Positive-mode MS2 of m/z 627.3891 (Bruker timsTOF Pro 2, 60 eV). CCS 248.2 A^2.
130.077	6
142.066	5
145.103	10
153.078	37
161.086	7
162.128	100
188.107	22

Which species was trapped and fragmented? [2M+H]+. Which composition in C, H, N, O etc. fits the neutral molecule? C17H23N5O. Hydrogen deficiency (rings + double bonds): 9. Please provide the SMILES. CCc1ccc2c(c1)CCN(C(=O)NCc1cn(CC)nn1)C2.
